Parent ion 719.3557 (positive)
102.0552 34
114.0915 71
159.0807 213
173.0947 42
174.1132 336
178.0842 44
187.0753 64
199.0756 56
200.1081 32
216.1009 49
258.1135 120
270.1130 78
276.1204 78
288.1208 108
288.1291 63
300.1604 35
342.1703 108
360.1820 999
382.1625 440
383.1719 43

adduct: [2M+H]+
formula: C20H25NO5
precursor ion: C40H51N2O10+
fragments: 360.1820 C20H26NO5+, 288.1208 C16H18NO4+, 258.1135 C15H16NO3+, 174.1132 C8H16NO3+, 159.0807 C11H11O+
smiles: Cc1cc2occ(CC(=O)N(CCC(=O)O)C3CCOCC3)c2cc1C
instrument: Bruker timsTOF Pro 2
collision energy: 20/40/60 eV combined
ccs: 260.3
